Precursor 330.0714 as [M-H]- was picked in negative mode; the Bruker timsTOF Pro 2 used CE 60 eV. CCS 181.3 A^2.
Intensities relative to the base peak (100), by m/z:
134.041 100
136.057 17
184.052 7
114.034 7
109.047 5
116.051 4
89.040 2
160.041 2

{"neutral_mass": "331.0791", "formula": "C16H14FN3O2S", "precursor_ion": "C16H13FN3O2S-", "fragments": "136.057 C8H7FN-, 134.041 C8H5FN-, 109.047 C7H6F-", "groups": "amide, benzene ring, thiazole, aryl fluoride", "smiles": "O=C(Nc1nc(C2CC2)cs1)C(=O)N1CCc2cccc(F)c21"}
